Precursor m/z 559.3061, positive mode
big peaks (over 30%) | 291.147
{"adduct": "[2M+Na]+", "formula": "C17H20N2O", "fragments": "291.147 C17H20N2NaO+", "instrument": "Bruker timsTOF Pro 2", "collision_energy": "40 eV", "ccs": "248.3"}
